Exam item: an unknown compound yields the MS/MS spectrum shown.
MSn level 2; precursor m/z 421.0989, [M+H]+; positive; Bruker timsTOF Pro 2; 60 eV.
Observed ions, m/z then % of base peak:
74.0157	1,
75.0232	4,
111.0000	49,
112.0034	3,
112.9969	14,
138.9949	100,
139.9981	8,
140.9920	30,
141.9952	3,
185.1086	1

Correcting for [M+H]+, the parent compound comes out at 421.0989 - 1.0073 = 420.0916 Da.
10 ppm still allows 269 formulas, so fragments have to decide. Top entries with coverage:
C12H21N8O3PS2 +0.1 ppm, 100%
C11H14F6N8OS +0.2 ppm, 100%
C13H12F4N8O4 -0.3 ppm, 100%
C23H14F2N2O4 -1.3 ppm, 100%
C20H21ClN2O4S +1.4 ppm, 100%
C20H21ClN2O4S and C13H12F4N8O4 explain the fragments about equally well. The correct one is C20H21ClN2O4S (+1.4 ppm, RDBE 11).
Fragment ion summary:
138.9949 C7H4ClO+, loss of C13H18N2O3S
111.0000 C6H4Cl+, loss of C14H18N2O4S
75.0232 C6H3+, loss of C14H19ClN2O4S
The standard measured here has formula C20H21ClN2O4S and structure CS(=O)(=O)c1ccc(NC(=O)C2CCCN(C(=O)c3ccc(Cl)cc3)C2)cc1.
